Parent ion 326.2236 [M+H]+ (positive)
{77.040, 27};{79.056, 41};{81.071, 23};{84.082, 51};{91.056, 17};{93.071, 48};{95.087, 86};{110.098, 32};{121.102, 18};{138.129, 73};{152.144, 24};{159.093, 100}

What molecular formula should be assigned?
C20H27N3O
Key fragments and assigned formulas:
159.093 C10H11N2+, 138.129 C9H16N+, 95.087 C7H11+
Annotated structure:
Cc1cc2ncn(CC(=O)N3CCCC4CCCCC43)c2cc1C
MS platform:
Bruker timsTOF Pro 2
CE:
60 eV
CCS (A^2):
186.1
